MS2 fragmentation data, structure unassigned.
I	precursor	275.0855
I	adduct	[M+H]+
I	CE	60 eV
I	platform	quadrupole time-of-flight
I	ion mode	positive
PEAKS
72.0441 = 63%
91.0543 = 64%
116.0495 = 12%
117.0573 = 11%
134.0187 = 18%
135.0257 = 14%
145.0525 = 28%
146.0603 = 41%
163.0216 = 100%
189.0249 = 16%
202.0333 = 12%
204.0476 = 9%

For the [M+H]+ case the neutral comes to 275.0855 - 1.0073 = 274.0782 Da.
Formula: C14H14N2O2S, +2.3 ppm, RDBE 9 (one of 39 candidates at 10 ppm).
Fragment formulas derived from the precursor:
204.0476 C11H10NOS+, loss of C3H5NO
202.0333 C11H8NOS+, loss of C3H7NO
189.0249 C10H7NOS+, loss of C4H8NO
91.0543 C7H7+, loss of C7H8N2O2S; benzyl/tropylium
72.0441 C3H6NO+, loss of C11H9NOS
Here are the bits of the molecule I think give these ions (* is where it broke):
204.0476 *c1cnc(-c2ccc3c(c2)CCO3)s1
202.0333 *c1cnc(-c2ccc3c(c2)CCO3)s1
72.0441 *C(=O)N(C)C
It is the C14H14N2O2S compound drawn as CN(C)C(=O)c1cnc(-c2ccc3c(c2)CCO3)s1.
